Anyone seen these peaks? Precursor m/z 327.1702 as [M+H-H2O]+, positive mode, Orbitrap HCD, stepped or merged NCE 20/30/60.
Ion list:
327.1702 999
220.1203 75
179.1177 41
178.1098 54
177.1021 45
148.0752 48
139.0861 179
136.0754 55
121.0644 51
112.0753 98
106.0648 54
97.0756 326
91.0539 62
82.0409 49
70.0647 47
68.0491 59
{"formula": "C19H24N2O4", "smiles": "Cc1ccccc1OCC(=O)N1CCN(CC(O)c2ccco2)CC1"}
